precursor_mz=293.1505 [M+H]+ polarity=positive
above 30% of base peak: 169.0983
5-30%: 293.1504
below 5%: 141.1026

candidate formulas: C15H20N2O4 (+3.1 ppm), C16H21FN2S (+7.8 ppm), C6H19F3N8S (+9.2 ppm); 24 CHNOPSFCl formulas within 10 ppm
formula: C15H20N2O4
precursor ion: C15H21N2O4+
smiles: CCN1CCN(CCOc2cccc(OC)c2)C(=O)C1=O
name: 1-ethyl-4-[2-(3-methoxyphenoxy)ethyl]piperazine-2,3-dione
instrument: Bruker timsTOF Pro 2
collision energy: 20 eV
ccs: 163.5
